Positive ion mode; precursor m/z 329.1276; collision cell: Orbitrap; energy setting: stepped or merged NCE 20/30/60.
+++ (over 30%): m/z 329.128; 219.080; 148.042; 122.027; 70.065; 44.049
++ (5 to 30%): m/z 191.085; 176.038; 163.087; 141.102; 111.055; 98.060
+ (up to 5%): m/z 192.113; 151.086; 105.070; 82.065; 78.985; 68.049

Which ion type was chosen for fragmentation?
[M+H]+
What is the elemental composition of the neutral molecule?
C13H20N4O4S
Major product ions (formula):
219.080 C8H15N2O3S+; 122.027 C3H8NO2S+; 111.055 C5H7N2O+; 70.065 C4H8N+; 44.049 C2H6N+
Neutral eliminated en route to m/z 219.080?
C5H6N2O
Anyone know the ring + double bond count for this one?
6
Substructure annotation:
amide, sulfonamide, pyrrolidine
In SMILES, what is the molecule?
Cc1ccc(OC2CCN(C(=O)CN(C)S(C)(=O)=O)C2)nn1
